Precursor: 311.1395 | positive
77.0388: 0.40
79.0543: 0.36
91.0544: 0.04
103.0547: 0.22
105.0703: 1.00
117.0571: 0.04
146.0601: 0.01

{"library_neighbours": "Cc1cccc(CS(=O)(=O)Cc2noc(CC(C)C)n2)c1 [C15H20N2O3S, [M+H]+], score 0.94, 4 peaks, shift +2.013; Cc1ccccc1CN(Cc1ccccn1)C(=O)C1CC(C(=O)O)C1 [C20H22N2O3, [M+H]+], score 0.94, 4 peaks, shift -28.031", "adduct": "[M+H]+", "formula": "C18H18N2O3", "precursor_ion": "C18H19N2O3+", "fragments": "117.0571 C8H7N+; 105.0703 C8H9+; 103.0547 C8H7+; 79.0543 C6H7+; 77.0388 C6H5+", "diagnostic_ions": "91.0544 = benzyl/tropylium, 77.0388 = phenyl", "groups": "amide; carbamate; benzene ring", "name": "N-[(4-methylphenyl)methyl]-4-(2-oxo-1,3-oxazolidin-3-yl)benzamide", "smiles": "Cc1ccc(CNC(=O)c2ccc(N3CCOC3=O)cc2)cc1", "instrument": "Bruker timsTOF Pro 2", "collision_energy": "60 eV", "ccs": "180.6"}
